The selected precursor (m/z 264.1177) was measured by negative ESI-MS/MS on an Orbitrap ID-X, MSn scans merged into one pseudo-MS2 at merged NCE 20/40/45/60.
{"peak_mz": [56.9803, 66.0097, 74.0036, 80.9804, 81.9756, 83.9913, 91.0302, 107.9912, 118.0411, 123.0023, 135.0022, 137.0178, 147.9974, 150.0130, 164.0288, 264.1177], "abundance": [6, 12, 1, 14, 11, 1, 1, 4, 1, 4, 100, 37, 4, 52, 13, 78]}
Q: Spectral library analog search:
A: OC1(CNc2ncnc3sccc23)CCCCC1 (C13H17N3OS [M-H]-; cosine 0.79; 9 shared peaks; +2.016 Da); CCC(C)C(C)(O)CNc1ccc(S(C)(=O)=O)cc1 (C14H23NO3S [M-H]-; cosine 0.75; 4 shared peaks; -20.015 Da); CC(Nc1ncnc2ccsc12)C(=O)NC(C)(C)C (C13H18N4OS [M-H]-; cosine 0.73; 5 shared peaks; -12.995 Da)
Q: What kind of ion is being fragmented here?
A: [M-H]-
Q: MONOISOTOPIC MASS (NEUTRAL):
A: 265.1249
Q: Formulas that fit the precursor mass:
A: C13H19N3OS (+0.4 ppm), C11H21FNO3P (+2.5 ppm), C10H20FN3O2S (-4.0 ppm), C10H17F2N3O3 (+4.4 ppm), C8H14F3N7 (-4.9 ppm); 6 CHNOPSFCl formulas within 5 ppm
Q: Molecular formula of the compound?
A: C13H19N3OS
Q: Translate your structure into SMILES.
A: C(Nc1ncnc2ccsc12)C(O)CC(C)(C)C
Q: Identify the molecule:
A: 4,4-dimethyl-1-({thieno[3,2-d]pyrimidin-4-yl}amino)pentan-2-ol
